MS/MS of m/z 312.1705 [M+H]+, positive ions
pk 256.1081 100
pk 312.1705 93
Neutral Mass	311.1634
Candidate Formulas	C18H21N3O2 (-0.5 ppm), C11H21N9S (-2.7 ppm), C13H24F3N3S (-3.5 ppm); 13 CHNOPSFCl formulas within 5 ppm
Formula	C18H21N3O2
Fragments	256.1081 C14H14N3O2+
Neutral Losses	C4H8 (butene) to 256.1081
Rdbe	10
Groups	benzene ring, pyrimidine
Smiles	Cn1c(=O)c2c(-c3ccccc3)n(C(C)(C)C)cc2n(C)c1=O
Instrument	Orbitrap ID-X
Collision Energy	20% (normalized)
